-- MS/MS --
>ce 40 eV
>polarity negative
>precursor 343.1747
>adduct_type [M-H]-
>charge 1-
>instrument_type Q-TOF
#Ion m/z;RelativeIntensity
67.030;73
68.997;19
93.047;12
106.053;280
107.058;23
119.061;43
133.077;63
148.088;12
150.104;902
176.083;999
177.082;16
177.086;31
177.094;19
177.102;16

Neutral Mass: 344.1824
Formula: C16H23F3N4O
Rdbe: 6
Smiles: O=C(NC1CCC(C(F)(F)F)CC1)N1CCCCC1c1cn[nH]c1
